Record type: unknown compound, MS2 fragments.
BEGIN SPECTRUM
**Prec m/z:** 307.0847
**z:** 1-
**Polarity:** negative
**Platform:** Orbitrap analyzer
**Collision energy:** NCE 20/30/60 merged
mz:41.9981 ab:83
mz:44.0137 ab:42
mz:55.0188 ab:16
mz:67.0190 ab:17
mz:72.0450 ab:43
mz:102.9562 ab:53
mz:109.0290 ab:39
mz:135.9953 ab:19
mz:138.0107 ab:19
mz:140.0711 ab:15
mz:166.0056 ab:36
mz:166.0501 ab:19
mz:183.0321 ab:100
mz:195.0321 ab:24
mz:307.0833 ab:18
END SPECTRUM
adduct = [M-H]-
precursor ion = C15H16ClN2O3-
diagnostic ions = 41.9981 = cyanate
formula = C15H17ClN2O3
smiles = O=C(NCCC(O)c1ccco1)NCc1ccc(Cl)cc1
